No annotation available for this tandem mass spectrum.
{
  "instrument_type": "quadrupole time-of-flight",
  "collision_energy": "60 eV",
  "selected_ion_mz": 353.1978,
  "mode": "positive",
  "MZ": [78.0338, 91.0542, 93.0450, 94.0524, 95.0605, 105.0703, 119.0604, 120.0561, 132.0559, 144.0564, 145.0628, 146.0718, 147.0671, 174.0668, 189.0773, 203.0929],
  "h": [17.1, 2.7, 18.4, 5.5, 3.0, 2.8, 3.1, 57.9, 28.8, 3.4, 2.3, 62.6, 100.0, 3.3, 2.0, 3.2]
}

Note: [M+H]+ assumed; M = 353.1978 - 1.0073 = 352.1905 Da.
Elemental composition C20H24N4O2 (+1.7 ppm, RDBE 11), picked from 42 formulas within 10 ppm.
Interpreting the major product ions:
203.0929 C10H11N4O+, loss of C10H14O
174.0668 C9H8N3O+, loss of C11H17NO
147.0671 C7H7N4+, loss of C13H18O2
132.0559 C7H6N3+, loss of C13H19NO2
120.0561 C6H6N3+, loss of C14H19NO2
Fragment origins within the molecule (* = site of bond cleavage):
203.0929 *C(C)C(=O)NCc1nnc2ccccn12
147.0671 *NCc1nnc2ccccn12
132.0559 *Cc1nnc2ccccn12
120.0561 *c1nnc2ccccn12
The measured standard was 2-(3-tert-butylphenoxy)-N-({[1,2,4]triazolo[4,3-a]pyridin-3-yl}methyl)propanamide (C20H24N4O2), SMILES CC(Oc1cccc(C(C)(C)C)c1)C(=O)NCc1nnc2ccccn12.
